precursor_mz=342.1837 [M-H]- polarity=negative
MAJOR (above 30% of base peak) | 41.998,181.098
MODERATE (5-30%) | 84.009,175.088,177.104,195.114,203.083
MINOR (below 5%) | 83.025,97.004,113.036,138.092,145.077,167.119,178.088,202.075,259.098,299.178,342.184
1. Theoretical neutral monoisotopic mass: 343.1896
2. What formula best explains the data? C19H25N3O3
3. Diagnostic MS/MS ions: 41.998 = cyanate
4. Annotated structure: C1CCCC(C)C12NC(=O)N(CC(=O)NCc1ccc(C)cc1)C2=O
5. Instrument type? Orbitrap ID-X
6. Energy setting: 60% (normalized)
